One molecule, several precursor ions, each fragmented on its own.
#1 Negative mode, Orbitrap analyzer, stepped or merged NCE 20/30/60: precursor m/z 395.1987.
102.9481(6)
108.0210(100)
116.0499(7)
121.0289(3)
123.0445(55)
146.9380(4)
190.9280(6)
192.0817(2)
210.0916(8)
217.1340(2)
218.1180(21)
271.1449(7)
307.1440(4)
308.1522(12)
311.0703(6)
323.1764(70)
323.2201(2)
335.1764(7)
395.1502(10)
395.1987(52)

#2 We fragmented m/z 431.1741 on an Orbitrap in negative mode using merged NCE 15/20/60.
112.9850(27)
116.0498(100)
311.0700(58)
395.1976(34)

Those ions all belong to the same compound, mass 396.2060 from 395.1987 as [M-H]-; 396.2047 from 431.1741 as [M+Cl]-.
{"formula": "C23H28N2O4", "fragments": "from the [M+Cl]- precursor, 395.1976 C23H27N2O4-", "smiles": "COc1ccccc1OC(C)C(=O)Nc1cccc(C(=O)N2CCC(C)CC2)c1"}
